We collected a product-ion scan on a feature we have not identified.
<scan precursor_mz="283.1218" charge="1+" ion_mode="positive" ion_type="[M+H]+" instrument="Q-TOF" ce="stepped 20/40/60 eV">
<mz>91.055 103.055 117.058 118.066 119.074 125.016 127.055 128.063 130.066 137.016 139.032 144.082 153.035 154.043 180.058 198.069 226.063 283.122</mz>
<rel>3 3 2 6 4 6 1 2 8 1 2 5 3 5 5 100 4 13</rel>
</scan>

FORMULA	C14H19ClN2O2
SMILES	C(N)(CC)C(=O)N1CCOC(c2ccccc2Cl)C1
